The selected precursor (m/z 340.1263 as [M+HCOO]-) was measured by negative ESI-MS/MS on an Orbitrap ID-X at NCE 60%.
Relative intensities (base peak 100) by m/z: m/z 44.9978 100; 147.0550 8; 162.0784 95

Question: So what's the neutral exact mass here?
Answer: 295.1281
Question: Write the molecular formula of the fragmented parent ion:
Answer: C13H18N5O6-
Question: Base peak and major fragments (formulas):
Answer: 162.0784 C7H8N5-, 147.0550 C6H5N5-
Question: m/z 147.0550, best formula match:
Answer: C6H5N5-
Question: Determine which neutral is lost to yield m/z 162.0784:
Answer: C6H10O6
Question: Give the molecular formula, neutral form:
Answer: C12H17N5O4
Question: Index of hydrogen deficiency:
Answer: 7
Question: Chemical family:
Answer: Nucleosides, nucleotides, and analogues / Purine nucleosides
Question: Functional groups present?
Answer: alcohol, aniline nitrogen, imidazole, pyrimidine
Question: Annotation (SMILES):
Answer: CN(C)c1ncnc2c1ncn2C1OC(CO)C(O)C1O
Question: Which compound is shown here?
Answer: N6,N6-Dimethyladenosine
